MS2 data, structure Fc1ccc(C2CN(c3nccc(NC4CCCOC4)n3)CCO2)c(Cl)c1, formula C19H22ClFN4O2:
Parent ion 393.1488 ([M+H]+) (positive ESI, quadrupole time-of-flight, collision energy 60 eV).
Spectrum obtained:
n|mz|rel_int
1|94.040|16
2|95.061|14
3|111.067|9
4|120.056|8
5|135.067|30
6|137.083|100
7|143.006|7
8|149.083|7
9|155.006|8
10|161.083|9
11|202.078|15
12|219.125|16
13|221.141|9
14|229.089|39
15|255.105|8
16|263.050|12
17|265.066|28
18|291.081|16
19|303.081|8
20|313.147|12
